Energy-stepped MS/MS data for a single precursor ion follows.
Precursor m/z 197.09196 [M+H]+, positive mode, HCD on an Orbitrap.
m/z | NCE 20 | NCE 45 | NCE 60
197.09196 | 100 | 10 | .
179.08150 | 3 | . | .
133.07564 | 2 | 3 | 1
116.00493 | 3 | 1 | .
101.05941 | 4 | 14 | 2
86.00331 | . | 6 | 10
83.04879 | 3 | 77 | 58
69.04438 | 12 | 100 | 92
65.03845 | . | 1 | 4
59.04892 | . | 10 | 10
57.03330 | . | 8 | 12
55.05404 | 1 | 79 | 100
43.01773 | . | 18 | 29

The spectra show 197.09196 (C9H13N2O3+) as the strongest signal at low energy, with 55.05404 (C4H7+) taking its place at high energy.
1. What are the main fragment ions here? 101.05941 C5H9O2+; 83.04879 C5H7O+; 69.04438 C3H5N2+; 57.03330 C3H5O+; 55.05404 C4H7+; 43.01773 C2H3O+
2. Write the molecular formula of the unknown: C9H12N2O3
3. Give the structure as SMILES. O=C(O)C1CCC(Cn2ccnc2)O1
